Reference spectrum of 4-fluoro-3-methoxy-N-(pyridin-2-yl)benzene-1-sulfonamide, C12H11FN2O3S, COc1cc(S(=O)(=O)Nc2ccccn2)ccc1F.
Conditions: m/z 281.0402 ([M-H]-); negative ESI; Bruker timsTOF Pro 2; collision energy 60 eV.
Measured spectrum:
mzs <- c(91.030, 93.046, 110.018, 116.014, 118.030, 125.028, 126.011, 126.013, 136.021, 148.036, 153.046, 153.050)
intensities <- c(441, 608, 504, 189, 47, 31, 23, 97, 999, 26, 33, 43)
Ion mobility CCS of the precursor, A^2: 159.5
